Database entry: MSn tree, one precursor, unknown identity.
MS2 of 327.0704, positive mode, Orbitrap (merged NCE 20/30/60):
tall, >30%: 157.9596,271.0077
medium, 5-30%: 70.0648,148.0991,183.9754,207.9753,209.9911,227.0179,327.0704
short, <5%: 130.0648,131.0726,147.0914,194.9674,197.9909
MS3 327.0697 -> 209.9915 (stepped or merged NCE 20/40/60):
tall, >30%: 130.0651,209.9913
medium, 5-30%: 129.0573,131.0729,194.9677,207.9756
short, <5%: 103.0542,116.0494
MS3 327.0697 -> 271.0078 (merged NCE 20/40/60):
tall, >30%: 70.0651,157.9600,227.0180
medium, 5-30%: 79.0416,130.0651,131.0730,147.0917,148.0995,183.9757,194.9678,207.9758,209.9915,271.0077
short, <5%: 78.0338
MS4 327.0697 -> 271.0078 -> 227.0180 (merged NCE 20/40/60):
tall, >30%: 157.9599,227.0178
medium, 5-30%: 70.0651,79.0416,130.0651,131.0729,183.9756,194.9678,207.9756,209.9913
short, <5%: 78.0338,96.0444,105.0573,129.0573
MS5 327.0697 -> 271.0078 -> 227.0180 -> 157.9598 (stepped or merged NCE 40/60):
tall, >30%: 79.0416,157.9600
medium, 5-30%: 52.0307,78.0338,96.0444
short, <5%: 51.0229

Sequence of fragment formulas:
C14H20BrN2O2+ -(C5H11NO2)-> C9H9BrN+
C14H20BrN2O2+ -(C4H8)-> C10H12BrN2O2+ -(CO2)-> C9H12BrN2+ -(C4H7N)-> C5H5BrN+
Adduct: [M+H]+
Formula: C14H19BrN2O2
Name: (R)-tert-butyl 2-(5-bromopyridin-3-yl)pyrrolidine-1-carboxylate
Smiles: CC(C)(C)OC(=O)N1CCCC1c1cncc(Br)c1
